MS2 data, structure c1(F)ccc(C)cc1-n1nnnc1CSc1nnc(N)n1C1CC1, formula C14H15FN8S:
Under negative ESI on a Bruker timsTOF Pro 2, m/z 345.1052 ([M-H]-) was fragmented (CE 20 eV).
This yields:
strong (>30%): 149.052 302.089 345.104
medium (5-30%): 154.031 167.039
weak (<5%): 81.046 126.000 270.081
